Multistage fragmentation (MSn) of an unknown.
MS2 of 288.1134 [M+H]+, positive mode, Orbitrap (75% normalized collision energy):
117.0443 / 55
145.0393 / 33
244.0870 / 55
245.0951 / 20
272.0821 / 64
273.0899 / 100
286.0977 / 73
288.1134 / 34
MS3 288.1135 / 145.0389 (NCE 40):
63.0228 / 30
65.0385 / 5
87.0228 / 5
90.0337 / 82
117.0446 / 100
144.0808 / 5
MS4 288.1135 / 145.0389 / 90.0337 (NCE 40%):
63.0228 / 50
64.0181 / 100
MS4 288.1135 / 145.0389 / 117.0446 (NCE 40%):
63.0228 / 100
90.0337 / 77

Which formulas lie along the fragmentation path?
C18H14N3O+, minus C10H9N gives C8H5N2O+, minus C2HNO gives C6H4N+
C18H14N3O+, minus C10H9N gives C8H5N2O+, minus CO gives C7H5N2+
- Anyone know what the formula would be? C18H13N3O
- Give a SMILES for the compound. O=c1c2cnccc2cc2n1CCc1c-2[nH]c2ccccc12
- Name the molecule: Parvine
